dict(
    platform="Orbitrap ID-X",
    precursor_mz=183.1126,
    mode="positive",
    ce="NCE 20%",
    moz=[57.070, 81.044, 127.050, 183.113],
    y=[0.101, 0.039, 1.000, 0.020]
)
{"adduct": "[M+H]+", "formula": "C9H14N2O2", "groups": "carboxylic acid, pyrazole", "smiles": "CC(C)(C)n1cc(CC(=O)O)cn1"}
